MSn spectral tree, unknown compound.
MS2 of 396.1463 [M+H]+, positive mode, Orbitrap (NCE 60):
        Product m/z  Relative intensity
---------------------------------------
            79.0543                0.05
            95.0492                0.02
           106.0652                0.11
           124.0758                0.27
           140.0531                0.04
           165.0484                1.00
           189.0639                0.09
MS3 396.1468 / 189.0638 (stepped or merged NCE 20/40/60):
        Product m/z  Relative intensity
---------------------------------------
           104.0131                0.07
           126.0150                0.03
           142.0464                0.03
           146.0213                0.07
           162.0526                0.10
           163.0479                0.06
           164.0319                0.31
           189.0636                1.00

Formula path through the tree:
C18H21F3N5S+, minus C10H13N3S gives C8H8F3N2+
{"formula": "C18H20F3N5S", "class": "Organoheterocyclic compounds > Diazinanes > Piperazines", "smiles": "C1CN(c2ccc(C(F)(F)F)cn2)CCN1C(=S)Nc1cc(C)cc(C)n1"}
